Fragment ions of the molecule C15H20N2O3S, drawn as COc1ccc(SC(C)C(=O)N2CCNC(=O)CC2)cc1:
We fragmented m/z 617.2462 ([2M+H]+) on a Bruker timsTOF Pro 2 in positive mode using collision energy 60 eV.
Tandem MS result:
dominant [> 30 %]: 115.087, 167.053
intermediate [5–30 %]: 73.077, 86.061, 98.060, 121.065, 125.108, 237.107
